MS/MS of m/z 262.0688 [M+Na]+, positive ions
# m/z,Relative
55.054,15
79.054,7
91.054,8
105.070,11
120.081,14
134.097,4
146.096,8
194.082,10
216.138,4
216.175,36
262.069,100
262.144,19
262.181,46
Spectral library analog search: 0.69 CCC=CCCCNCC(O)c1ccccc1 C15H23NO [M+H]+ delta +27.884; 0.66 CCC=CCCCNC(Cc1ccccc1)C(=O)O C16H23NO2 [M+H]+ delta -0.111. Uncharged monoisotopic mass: 239.0794. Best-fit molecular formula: C11H13NO5. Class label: Organooxygen compounds / Carbonyl compounds. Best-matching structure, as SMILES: CC(=O)c1[nH]cc(CCC(=O)O)c1CC(=O)O. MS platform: Orbitrap ID-X, MSn scans merged into one pseudo-MS2. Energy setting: merged NCE 20/30/40/60.
